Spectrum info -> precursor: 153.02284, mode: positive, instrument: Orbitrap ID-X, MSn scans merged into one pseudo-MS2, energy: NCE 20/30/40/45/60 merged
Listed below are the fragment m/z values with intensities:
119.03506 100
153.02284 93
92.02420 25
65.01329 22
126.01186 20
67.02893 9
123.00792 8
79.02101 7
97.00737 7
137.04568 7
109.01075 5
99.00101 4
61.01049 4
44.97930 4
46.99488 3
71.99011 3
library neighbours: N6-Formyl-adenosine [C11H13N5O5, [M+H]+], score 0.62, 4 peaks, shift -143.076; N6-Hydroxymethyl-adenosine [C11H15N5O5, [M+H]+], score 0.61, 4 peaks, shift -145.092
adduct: [M+H]+
neutral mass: 152.0157
candidate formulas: C5H4N4S (-0.7 ppm), C4H6ClFN2O (+1.9 ppm), C6H10Cl2 (-2.6 ppm), C3H6FN2O2P (+3.1 ppm)
formula: C5H4N4S
smiles: c1nc(S)c2[nH]cnc2n1
name: mercaptopurine
